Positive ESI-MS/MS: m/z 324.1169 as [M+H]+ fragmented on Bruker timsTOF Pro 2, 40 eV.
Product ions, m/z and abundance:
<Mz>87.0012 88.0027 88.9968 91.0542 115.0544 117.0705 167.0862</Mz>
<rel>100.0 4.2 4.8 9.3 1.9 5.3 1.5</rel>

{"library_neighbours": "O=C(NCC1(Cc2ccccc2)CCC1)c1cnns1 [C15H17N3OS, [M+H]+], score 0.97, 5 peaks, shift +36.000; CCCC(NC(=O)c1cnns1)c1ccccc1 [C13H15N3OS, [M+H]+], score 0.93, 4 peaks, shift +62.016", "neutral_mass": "323.1092", "candidate_formulas": "C18H17N3OS (+1.2 ppm), C10H18F5N3OS (+1.7 ppm), C15H15F2N3O3 (+4.6 ppm); 52 CHNOPSFCl formulas within 10 ppm", "formula": "C18H17N3OS", "diagnostic_ions": "91.0542 = benzyl/tropylium", "smiles": "CC(NC(=O)c1cnns1)C(c1ccccc1)c1ccccc1"}
